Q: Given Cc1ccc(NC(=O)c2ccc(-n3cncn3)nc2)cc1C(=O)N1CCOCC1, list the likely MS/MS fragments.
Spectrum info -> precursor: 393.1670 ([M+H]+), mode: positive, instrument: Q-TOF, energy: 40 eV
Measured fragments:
strong (>30%): 306.0991 [C16H12N5O2+] 173.0467 [C8H5N4O+] 278.1045 [C15H12N5O+]
medium (5-30%): 251.0938 279.0992 [C14H11N6O+] 146.0354 224.0830 [C13H10N3O+]
weak (<5%): 276.0882 [C15H10N5O+] 107.0498 209.0714 [C13H9N2O+] 132.0449 [C8H6NO+] 79.0555
